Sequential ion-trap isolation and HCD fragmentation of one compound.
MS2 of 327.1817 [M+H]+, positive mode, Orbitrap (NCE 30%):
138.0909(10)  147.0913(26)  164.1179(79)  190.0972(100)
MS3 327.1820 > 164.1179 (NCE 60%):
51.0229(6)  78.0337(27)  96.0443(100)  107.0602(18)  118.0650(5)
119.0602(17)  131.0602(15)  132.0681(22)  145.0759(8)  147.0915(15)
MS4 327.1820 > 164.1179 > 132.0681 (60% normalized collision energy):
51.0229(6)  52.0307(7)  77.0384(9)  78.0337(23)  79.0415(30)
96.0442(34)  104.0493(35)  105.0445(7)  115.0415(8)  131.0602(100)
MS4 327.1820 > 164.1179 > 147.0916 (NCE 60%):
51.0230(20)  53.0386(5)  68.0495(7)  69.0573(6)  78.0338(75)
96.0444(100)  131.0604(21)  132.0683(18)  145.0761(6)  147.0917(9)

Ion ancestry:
C18H23N4O2+ -(C9H9NO2)-> C9H14N3+ -(CH6N)-> C8H8N2+
C18H23N4O2+ -(C9H9NO2)-> C9H14N3+ -(H3N)-> C9H11N2+
1. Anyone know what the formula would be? C18H22N4O2
2. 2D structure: CCOc1cccc(NC(=O)NC2CCN(c3ccccn3)C2)c1
